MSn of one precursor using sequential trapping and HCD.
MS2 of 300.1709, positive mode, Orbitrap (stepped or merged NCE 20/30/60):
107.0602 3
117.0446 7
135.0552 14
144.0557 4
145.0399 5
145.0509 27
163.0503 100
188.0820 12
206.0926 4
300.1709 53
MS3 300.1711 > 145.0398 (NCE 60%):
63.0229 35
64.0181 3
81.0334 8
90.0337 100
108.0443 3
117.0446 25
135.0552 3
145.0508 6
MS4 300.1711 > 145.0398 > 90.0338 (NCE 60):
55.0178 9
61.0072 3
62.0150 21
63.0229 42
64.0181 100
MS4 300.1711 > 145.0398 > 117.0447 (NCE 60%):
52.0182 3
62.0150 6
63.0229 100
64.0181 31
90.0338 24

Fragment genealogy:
C17H22N3O2+ -(C9H17NO)-> C8H5N2O+ -(C2HNO)-> C6H4N+
C17H22N3O2+ -(C9H17NO)-> C8H5N2O+ -(CO)-> C7H5N2+
Adduct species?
[M+H]+
Formula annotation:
C17H21N3O2
Compound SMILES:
O=C(c1cccc2[nH]cnc12)N1CCOCC2(CCCC2)C1
